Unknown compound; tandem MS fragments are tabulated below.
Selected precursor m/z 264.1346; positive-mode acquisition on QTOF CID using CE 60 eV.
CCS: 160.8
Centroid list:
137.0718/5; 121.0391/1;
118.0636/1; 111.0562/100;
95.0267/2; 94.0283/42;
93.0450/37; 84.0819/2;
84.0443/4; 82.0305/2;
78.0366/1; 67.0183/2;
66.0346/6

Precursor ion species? [M+H]+. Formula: C13H17N3O3. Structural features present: amide, phenol, pyridine. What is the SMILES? CC(NC(=O)C1CCC1)C(=O)Nc1ncccc1O.
